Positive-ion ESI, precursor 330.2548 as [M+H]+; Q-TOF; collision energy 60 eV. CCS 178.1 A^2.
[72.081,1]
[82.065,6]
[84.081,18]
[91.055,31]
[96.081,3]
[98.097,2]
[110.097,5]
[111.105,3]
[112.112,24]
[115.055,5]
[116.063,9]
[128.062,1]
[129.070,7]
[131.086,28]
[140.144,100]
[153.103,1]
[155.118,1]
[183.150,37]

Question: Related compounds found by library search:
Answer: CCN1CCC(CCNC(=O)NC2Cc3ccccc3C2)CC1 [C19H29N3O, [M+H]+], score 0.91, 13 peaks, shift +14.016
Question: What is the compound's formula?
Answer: C20H31N3O
Question: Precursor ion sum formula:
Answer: C20H32N3O+
Question: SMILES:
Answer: CCN1CCC(CCNC(=O)NC2(C)Cc3ccccc3C2)CC1
Question: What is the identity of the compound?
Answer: 1-[2-(1-ethylpiperidin-4-yl)ethyl]-3-(2-methyl-2,3-dihydro-1H-inden-2-yl)urea
